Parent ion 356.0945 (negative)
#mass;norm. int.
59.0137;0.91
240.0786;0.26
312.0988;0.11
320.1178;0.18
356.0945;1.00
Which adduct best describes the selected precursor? [M-H]-. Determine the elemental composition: C16H21Cl2N3O2. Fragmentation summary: 320.1178 C16H19ClN3O2-; 240.0786 C13H10N3O2-; 59.0137 C2H3O2-. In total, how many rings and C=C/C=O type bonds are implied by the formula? 7. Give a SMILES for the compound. Cn1c(CCCC(=O)O)nc2cc(N(CCCl)CCCl)ccc21. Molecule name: Bendamustine. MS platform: Orbitrap ID-X. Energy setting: NCE 30.
